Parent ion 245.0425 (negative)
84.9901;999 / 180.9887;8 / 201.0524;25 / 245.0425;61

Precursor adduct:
[M-H]-
State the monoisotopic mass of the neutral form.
246.0504
Which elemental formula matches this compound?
C11H9F3O3
Resolved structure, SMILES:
O=C(O)C1(c2cccc(OC(F)(F)F)c2)CC1
Instrument:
Orbitrap ID-X
Collision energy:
NCE 15
